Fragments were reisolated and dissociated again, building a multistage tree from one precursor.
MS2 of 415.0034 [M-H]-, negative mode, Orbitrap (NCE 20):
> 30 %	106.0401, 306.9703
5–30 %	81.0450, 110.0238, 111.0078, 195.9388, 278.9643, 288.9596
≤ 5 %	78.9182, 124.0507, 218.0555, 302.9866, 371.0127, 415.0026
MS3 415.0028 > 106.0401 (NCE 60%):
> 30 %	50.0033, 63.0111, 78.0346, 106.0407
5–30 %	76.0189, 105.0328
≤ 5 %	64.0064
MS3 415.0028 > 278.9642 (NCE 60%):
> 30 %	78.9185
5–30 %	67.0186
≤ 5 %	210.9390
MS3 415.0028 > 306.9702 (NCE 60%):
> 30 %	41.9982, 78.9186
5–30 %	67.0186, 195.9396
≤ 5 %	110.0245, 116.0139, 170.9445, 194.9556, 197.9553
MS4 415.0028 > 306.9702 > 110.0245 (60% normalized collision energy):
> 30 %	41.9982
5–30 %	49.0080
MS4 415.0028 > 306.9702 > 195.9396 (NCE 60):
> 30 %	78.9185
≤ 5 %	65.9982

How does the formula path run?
C17H12BrN4O4- -(C12H8BrNO4)-> C5H4N3-
C17H12BrN4O4- -(C5H4N2O)-> C12H8BrN2O3- -(C5H5NO2)-> C7H3BrNO-
1. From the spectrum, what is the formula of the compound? C17H13BrN4O4
2. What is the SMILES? c1(C(=O)Oc2ccc(Br)cc2C=NNC(=O)c2cc(C)[nH]n2)ccco1
